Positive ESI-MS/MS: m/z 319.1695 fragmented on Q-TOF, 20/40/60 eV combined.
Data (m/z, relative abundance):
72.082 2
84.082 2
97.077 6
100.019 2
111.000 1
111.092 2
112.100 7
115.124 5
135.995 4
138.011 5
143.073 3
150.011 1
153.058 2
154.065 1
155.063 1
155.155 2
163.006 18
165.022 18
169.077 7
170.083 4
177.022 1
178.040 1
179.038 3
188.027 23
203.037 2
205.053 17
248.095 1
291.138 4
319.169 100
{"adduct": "[M+H]+", "neutral_mass": "318.1611", "fragments": "205.053 C11H10ClN2+; 188.027 C11H7ClN+; 169.077 C11H9N2+; 165.022 C8H6ClN2+; 163.006 C8H4ClN2+; 138.011 C7H5ClN+; 112.100 C6H12N2+; 97.077 C5H9N2+", "formula": "C17H23ClN4", "rdbe": "8", "groups": "tertiary amine, aniline nitrogen, nitrile, benzene ring, piperazine, pyrrolidine, aryl chloride", "smiles": "CCN1CCN(C2CCN(c3cc(Cl)ccc3C#N)C2)CC1"}
